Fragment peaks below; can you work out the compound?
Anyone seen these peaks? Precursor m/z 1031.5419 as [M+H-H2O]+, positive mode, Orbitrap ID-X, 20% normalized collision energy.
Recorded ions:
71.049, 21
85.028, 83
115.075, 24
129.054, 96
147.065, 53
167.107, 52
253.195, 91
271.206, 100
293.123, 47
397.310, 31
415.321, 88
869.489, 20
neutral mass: 1048.5454
fragments: 293.123 C12H21O8+, 147.065 C6H11O4+, 129.054 C6H9O3+, 85.028 C4H5O2+, 71.049 C4H7O+
formula: C51H84O22
np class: Terpenoids / Steroids / Furostane steroids
groups: alcohol; glycoside; steroid-type tetracycle
smiles: OC1C(CO)OC(OCC(C)CCC2(O)OC3CC4C5CC=C6CC(OC7OC(CO)C(OC8OC(C)C(O)C(O)C8O)C(O)C7OC7OC(C)C(O)C(O)C7O)CCC6(C)C5CCC4(C)C3C2C)C(O)C1O
